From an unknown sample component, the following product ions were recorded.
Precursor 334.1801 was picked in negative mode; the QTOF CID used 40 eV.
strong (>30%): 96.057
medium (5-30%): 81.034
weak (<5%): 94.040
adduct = [M-H]-
formula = C15H22FN7O
smiles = Cn1cc(CN2CC(F)CC2CNC(=O)Nc2ccnn2C)cn1
